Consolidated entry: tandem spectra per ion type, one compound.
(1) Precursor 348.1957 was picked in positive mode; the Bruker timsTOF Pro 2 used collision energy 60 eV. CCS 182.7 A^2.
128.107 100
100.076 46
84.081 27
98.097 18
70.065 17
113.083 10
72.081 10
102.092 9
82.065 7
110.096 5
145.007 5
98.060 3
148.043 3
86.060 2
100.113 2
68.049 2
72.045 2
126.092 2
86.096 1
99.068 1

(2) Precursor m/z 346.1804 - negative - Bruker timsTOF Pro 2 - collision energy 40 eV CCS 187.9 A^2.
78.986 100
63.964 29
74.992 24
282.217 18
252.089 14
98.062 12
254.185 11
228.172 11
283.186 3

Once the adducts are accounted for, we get 347.1884 from 348.1957 as [M+H]+, 347.1877 from 346.1804 as [M-H]-.
What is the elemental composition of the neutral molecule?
C15H29N3O4S
Formula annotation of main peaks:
from the [M+H]+ precursor, 128.107 C7H14NO+; 100.076 C5H10NO+; 98.097 C6H12N+; 84.081 C5H10N+; 70.065 C4H8N+
SMILES:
CCN(CCN1CCOC(C)C1)CC(=O)NC1CCS(=O)(=O)C1
